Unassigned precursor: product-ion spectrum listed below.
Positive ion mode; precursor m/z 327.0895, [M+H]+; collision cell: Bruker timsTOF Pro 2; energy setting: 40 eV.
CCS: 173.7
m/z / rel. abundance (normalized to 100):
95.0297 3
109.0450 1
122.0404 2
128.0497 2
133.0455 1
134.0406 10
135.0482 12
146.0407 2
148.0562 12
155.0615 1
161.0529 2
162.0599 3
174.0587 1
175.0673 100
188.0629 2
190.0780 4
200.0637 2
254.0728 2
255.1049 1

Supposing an [M+H]+ ion, M works out to 327.0895 - 1.0073 = 326.0822 Da.
Accurate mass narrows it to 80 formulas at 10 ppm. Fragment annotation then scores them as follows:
C13H12F2N4O4 -1.3 ppm, 100%
C16H11FN4O3 +2.2 ppm, 100%
C14H13F3N4S +2.8 ppm, 100%
C14H16FN2O4P -2.9 ppm, 100%
C10H12FN8O2P +5.3 ppm, 100%
The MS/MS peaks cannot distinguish C16H11FN4O3 from C13H12F2N4O4. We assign C16H11FN4O3 (+2.2 ppm error, RDBE 13).
Explaining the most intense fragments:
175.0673 C10H8FN2+, loss of C6H4N2O3
95.0297 C6H4F+, loss of C10H8N4O3
Which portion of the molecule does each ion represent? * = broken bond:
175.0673 *Cc1ccn(-c2cccc(F)c2)n1
95.0297 *c1cccc(F)c1
Formula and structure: C16H11FN4O3; c1cc(Cn2nc(-c3ccco3)oc2=O)nn1-c1cccc(F)c1
